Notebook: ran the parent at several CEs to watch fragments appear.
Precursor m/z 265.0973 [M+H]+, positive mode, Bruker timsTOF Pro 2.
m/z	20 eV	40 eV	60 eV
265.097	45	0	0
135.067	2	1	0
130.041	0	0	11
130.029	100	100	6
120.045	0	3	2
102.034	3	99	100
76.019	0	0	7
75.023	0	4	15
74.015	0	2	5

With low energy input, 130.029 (C8H4NO+) is the prominent product ion; with high energy input, 102.034 (C7H4N+) is.
fragments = 130.041 C9H6O+; 130.029 C8H4NO+; 102.034 C7H4N+; 75.023 C6H3+
formula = C16H12N2O2
smiles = C(=O)(c1cccc(C#N)c1)N1CCOc2ccccc21
